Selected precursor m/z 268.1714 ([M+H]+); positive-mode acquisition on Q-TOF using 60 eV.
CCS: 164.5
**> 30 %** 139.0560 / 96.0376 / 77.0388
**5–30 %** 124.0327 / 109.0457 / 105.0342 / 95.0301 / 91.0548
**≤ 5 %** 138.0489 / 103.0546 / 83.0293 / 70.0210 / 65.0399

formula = C15H22FNO2
diagnostic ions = 109.0457 = fluorobenzyl; 91.0548 = benzyl/tropylium; 77.0388 = phenyl
smiles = CCC(C)(C)NC(=O)CCc1ccc(OC)c(F)c1
